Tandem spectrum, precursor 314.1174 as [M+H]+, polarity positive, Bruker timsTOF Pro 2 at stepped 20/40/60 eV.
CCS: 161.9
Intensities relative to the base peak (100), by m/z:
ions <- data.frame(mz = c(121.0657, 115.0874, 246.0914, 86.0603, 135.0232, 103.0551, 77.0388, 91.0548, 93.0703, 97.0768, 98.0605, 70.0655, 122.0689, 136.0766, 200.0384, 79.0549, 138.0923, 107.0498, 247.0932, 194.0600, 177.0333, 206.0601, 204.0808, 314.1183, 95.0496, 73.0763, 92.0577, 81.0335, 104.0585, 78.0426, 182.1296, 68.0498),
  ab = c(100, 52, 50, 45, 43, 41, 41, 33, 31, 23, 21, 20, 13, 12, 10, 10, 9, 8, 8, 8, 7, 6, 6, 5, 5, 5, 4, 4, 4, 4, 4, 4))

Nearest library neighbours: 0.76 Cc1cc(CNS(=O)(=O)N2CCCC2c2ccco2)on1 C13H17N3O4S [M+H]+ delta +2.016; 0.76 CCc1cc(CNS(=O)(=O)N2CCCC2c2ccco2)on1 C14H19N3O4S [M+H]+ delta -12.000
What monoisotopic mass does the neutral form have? 313.1096
Formulas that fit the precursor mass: C13H19N3O4S (+1.6 ppm), C14H15N7S (-2.7 ppm), C16H15F4NO (+3.7 ppm), C13H16FN3O5 (+8.7 ppm); 47 CHNOPSFCl formulas within 10 ppm
Candidate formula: C13H19N3O4S
What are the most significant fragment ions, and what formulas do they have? 246.0914 C9H16N3O3S+, 121.0657 C8H9O+, 115.0874 C5H11N2O+, 103.0551 C8H7+, 93.0703 C7H9+, 91.0548 C7H7+, 86.0603 C4H8NO+, 77.0388 C6H5+
Functional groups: lactam; sulfonamide; pyrrolidine; furan
Please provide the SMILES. O=C1CCN(S(=O)(=O)N2CCCC2c2ccco2)CCN1
Which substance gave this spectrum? 1-{[2-(furan-2-yl)pyrrolidin-1-yl]sulfonyl}-1,4-diazepan-5-one
